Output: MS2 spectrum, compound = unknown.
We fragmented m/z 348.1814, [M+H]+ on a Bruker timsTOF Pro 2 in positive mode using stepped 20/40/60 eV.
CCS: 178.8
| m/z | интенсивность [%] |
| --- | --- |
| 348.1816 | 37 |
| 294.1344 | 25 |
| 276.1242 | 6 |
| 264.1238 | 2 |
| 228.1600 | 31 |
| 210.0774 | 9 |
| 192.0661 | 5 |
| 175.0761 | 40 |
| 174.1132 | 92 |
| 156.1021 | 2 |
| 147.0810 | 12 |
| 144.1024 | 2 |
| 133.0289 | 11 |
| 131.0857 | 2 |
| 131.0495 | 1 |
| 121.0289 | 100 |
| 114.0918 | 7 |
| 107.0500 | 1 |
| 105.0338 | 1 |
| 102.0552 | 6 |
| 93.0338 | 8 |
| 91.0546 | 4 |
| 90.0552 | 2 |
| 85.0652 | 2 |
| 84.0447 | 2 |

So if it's [M+H]+, the molecule itself is 348.1814 - 1.0073 = 347.1741 Da.
Formula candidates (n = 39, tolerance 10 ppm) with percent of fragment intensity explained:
C12H25N7O3S +0.5 ppm, 77%
C19H25NO5 +2.5 ppm, 100%
C13H26N5O4P +5.4 ppm, 84%
Fragment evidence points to C19H25NO5; deviation +2.5 ppm, 8 rings plus double bonds.
Subformula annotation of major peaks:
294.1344 C15H20NO5+, loss of C4H6
210.0774 C10H12NO4+, loss of C9H14O
175.0761 C11H11O2+, loss of C8H15NO3
174.1132 C8H16NO3+, loss of C11H10O2
147.0810 C10H11O+, loss of C9H15NO4
133.0289 C8H5O2+, loss of C11H21NO3
121.0289 C7H5O2+, loss of C12H21NO3
The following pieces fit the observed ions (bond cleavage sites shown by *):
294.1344 *Oc1ccccc1C(=O)N(CCC(=O)O)C1CCOCC1
210.0774 *Oc1ccccc1C(=O)N(*)CCC(=O)O
175.0761 *C(=O)c1ccccc1OCC1CC1
174.1132 *N(CCC(=O)O)C1CCOCC1
Our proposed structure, O=C(O)CCN(C(=O)c1ccccc1OCC1CC1)C1CCOCC1, matches the formula C19H25NO5.
